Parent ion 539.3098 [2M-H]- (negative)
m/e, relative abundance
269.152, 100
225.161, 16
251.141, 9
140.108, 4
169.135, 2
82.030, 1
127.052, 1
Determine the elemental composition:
C13H22N2O4
Determine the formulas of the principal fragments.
269.152 C13H21N2O4-, 251.141 C13H19N2O3-, 225.161 C12H21N2O2-, 140.108 C8H14NO-
Can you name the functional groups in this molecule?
carboxylic acid; amide; lactam
In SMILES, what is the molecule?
CC(C)CC(CNC(=O)C1CCC(=O)N1)CC(=O)O
Instrument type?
Bruker timsTOF Pro 2
Energy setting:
20/40/60 eV combined
CCS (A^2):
231.7
